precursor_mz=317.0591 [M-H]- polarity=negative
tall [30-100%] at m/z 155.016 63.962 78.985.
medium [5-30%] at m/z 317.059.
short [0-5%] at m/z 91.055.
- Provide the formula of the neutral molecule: C15H14N2O4S
- Can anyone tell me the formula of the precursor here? C15H13N2O4S-
- Canonical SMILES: Cc1oc(NC(=O)CS(=O)(=O)c2ccccc2)c(C#N)c1C
- Identity: N-(3-cyano-4,5-dimethyl-2-furyl)-2-(phenylsulfonyl)acetamide
- Instrument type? Orbitrap ID-X
- CE: NCE 20/30/60 merged
